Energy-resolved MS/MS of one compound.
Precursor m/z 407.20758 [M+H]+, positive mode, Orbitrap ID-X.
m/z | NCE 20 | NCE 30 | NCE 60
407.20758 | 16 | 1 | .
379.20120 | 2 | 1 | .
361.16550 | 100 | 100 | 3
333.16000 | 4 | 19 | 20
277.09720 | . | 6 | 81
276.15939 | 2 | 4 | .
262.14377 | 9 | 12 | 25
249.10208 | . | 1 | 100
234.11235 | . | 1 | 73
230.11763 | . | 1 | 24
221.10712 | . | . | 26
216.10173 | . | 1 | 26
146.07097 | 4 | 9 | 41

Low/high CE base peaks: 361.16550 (C21H21N4O2+) / 249.10208 (C16H13N2O+).
Base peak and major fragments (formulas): 361.16550 C21H21N4O2+, 333.16000 C21H21N2O2+, 277.09720 C17H13N2O2+, 262.14377 C15H20NO3+, 249.10208 C16H13N2O+, 234.11235 C13H16NO3+, 230.11763 C14H16NO2+, 221.10712 C15H13N2+. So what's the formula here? C23H26N4O3. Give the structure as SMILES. CCOC(=O)C1=C(C)NC2=C(C(=O)CC(C)(C)C2)C1c1cn(-c2ccccc2)nn1.
